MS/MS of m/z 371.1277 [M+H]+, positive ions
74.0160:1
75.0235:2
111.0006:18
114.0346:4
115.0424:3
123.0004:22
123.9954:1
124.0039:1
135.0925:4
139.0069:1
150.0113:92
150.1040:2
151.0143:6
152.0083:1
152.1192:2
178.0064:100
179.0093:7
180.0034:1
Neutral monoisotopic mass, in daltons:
370.1197
Q: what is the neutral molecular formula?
C19H19ClN4O2
State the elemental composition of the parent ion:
C19H20ClN4O2+
Key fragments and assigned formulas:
178.0064 C9H5ClNO+, 150.0113 C8H5ClN+, 135.0925 C8H11N2+, 111.0006 C6H4Cl+
SMILES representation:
Cc1onc(-c2ccccc2Cl)c1C(=O)N1CCC(c2ncc[nH]2)CC1
Instrument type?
Bruker timsTOF Pro 2
Energy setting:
60 eV
CCS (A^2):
180.2
